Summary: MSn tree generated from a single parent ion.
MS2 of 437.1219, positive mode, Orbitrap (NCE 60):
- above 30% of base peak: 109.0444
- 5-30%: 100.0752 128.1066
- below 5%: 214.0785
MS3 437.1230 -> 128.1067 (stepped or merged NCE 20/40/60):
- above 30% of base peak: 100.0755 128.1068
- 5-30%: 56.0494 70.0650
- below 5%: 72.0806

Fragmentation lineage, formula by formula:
C21H27BrFN2O2+ -(C14H13BrFNO)-> C7H14NO+
Ionized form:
[M+H]+
What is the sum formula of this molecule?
C21H26BrFN2O2
Putative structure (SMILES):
Fc1ccccc1COc1ccc(Br)cc1CNCCCN1CCOCC1
